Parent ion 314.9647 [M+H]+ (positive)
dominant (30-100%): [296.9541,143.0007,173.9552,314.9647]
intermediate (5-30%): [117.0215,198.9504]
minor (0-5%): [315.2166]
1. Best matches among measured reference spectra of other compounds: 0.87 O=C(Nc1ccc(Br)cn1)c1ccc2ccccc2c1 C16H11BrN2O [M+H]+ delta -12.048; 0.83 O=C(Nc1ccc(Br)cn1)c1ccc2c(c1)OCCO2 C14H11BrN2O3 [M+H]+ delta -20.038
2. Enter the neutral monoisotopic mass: 313.9570
3. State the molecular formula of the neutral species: C10H8BrClN4O
4. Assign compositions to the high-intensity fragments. 296.9541 C10H7BrClN4+; 198.9504 C6H4BrN2O+; 143.0007 C5H4ClN2O+; 117.0215 C4H6ClN2+
5. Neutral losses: H2O (water) to 296.9541
6. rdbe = 8
7. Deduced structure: Cn1ncc(Cl)c1C(=O)Nc1ccc(Br)cn1
8. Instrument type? Orbitrap ID-X
9. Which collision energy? NCE 30
